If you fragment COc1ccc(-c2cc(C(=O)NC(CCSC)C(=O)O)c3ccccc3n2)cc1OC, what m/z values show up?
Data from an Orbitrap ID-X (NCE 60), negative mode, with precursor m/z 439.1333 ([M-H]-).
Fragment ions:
46.995: 15 CH3S-;
190.065: 3;
206.060: 27;
218.059: 3;
234.054: 100;
249.078: 28;
252.065: 15;
262.073: 3;
263.081: 8;
264.101: 11;
277.096: 11;
278.104: 2
